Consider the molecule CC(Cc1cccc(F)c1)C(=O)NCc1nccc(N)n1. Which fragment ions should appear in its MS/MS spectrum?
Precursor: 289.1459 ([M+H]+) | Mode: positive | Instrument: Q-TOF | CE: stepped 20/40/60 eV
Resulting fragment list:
high, over 30%: m/z 109.0472, 125.0831, 271.1361, 289.1466
mid, 5 to 30%: m/z 81.0460, 83.0303, 96.0566, 108.0568, 137.0769
CCS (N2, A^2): 161.1
